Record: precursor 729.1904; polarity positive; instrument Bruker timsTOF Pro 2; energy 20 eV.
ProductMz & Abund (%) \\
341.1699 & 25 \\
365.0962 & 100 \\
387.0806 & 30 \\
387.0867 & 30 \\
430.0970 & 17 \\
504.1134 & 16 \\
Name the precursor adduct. [2M+H]+
Neutral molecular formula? C17H20N2O3S2
